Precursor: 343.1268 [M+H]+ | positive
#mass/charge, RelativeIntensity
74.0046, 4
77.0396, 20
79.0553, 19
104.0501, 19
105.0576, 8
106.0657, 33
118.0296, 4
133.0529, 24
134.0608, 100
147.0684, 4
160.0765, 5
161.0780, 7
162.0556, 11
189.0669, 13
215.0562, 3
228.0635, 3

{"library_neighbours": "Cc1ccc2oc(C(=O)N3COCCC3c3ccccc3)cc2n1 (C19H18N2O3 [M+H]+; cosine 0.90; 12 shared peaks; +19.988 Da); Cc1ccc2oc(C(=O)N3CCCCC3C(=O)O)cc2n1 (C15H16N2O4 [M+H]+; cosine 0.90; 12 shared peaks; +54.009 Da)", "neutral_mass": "342.1191", "formula": "C16H17F3N2O3", "fragments": "106.0657 C7H8N+, 105.0576 C7H7N+", "groups": "amide, pyridine, morpholine, furan, trifluoromethyl", "smiles": "Cc1ccc2oc(C(=O)N3CC(C(F)(F)F)OC(C)(C)C3)cc2n1", "instrument": "Bruker timsTOF Pro 2", "collision_energy": "60 eV", "ccs": "181.0"}
